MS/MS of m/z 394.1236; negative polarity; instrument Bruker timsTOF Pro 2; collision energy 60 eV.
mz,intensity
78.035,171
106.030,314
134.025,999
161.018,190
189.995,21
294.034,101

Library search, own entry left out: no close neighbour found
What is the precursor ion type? [M-H]-
Neutral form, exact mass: 395.1304
What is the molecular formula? C21H21N3O3S
Major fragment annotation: 161.018 C8H5N2S-, 134.025 C7H4NO2-, 106.030 C6H4NO-
Number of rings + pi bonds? 13
Does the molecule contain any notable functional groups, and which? amide, alcohol, benzene ring, pyridine, thiazole
What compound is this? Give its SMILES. O=C(Nc1ccc(OC2CCCCC2O)cc1)c1cnc(-c2ccncc2)s1
